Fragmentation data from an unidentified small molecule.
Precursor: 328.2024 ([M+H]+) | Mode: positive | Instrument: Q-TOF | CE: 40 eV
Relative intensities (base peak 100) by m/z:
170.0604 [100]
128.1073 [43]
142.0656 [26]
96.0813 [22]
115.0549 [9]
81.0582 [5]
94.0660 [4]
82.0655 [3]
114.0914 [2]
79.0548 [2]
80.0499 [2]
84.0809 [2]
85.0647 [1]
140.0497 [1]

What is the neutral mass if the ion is [M+H]+? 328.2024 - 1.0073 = 327.1951 Da.
27 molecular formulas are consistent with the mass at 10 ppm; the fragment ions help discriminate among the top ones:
C10H27FN7O2P +1.0 ppm, 97%
C19H25N3O2 +1.4 ppm, 98%
C9H23F2N9O2 +2.6 ppm, 92%
C14H26ClN7 +4.0 ppm, 61%
Most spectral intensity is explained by C19H25N3O2; it sits at +1.4 ppm with RDBE 9.
Assigned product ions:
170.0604 C11H8NO+, loss of C8H18N2O
142.0656 C10H8N+, loss of C9H18N2O2
128.1073 C7H14NO+, loss of C12H12N2O
96.0813 C6H10N+, loss of C13H16N2O2
94.0660 C6H8N+, loss of C13H18N2O2
82.0655 C5H8N+, loss of C14H18N2O2
81.0582 C5H7N+, loss of C14H19N2O2
Result: N-{[(2S,4S)-4-methoxy-1-methylpyrrolidin-2-yl]methyl}-N,2-dimethylquinoline-6-carboxamide | C19H25N3O2 | COC1CC(CN(C)C(=O)c2ccc3nc(C)ccc3c2)N(C)C1
